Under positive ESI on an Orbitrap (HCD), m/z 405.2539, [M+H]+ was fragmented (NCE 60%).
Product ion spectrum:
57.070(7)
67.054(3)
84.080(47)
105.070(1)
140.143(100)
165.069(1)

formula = C26H32N2O2
name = EiM08-30860
smiles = CC(C)CN1C(=O)c2ccccc2C(C(=O)NCCc2ccccc2)C12CCCC2
